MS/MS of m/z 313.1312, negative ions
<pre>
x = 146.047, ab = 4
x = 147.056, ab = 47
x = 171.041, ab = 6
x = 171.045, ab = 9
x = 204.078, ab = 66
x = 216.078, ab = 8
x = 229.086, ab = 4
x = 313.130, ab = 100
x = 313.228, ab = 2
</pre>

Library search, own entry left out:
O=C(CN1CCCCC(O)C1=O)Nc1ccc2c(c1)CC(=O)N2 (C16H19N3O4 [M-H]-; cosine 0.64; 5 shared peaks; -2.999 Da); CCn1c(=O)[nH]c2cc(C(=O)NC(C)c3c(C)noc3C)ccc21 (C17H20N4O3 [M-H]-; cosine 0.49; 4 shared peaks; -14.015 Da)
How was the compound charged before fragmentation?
[M-H]-
Calculate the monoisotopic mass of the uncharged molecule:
314.1379
Formula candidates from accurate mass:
C16H18N4O3 (+1.9 ppm), C9H15FN10O2 (+6.8 ppm), C13H22N4O3S (-8.9 ppm); 41 CHNOPSFCl formulas within 10 ppm
State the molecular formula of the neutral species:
C16H18N4O3
Identify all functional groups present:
amide; benzene ring; imidazole
SMILES:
CCc1nocc1CN(C)C(=O)c1ccc2c(c1)[nH]c(=O)n2C
Which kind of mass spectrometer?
Bruker timsTOF Pro 2
Energy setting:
stepped 20/40/60 eV
Collision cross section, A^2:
186.7
